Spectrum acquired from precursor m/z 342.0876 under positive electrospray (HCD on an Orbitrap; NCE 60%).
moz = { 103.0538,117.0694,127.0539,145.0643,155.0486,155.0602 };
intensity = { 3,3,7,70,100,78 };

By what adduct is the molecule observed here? [M+H]+. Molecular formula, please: C19H16ClNO3. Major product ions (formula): 155.0486 C11H7O+, 127.0539 C10H7+. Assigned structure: COc1cc(OC)c(NC(=O)c2cccc3ccccc23)cc1Cl. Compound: N-(5-chloro-2,4-dimethoxyphenyl)-1-naphthamide.
